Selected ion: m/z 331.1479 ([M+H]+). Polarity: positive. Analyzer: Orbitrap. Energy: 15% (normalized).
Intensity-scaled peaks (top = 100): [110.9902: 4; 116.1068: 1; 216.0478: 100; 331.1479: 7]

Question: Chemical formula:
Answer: C18H22N2O2S
Question: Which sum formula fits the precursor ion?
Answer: C18H23N2O2S+
Question: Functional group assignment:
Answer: amide, tertiary amine, benzene ring, morpholine, thiophene
Question: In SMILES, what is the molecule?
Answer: CC1CN(Cc2ccc(NC(=O)c3cccs3)cc2)CC(C)O1
